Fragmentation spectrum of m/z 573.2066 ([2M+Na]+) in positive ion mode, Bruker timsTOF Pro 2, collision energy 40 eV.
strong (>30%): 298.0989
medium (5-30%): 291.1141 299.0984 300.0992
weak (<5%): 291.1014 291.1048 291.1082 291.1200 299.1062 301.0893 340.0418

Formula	C14H17N3OS
Precursor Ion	C28H34N6NaO2S2+
Fragments	298.0989 C14H17N3NaOS+
